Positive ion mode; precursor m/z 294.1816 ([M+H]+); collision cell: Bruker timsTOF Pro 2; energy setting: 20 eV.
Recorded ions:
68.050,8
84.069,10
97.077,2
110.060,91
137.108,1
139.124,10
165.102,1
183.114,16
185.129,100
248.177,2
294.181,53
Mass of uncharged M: 293.1739
Neutral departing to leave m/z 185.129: C6H7NO
Q: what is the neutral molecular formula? C15H23N3O3
What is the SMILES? Cc1noc(C)c1CN1CCN(C(C(=O)O)C2CC2)CC1
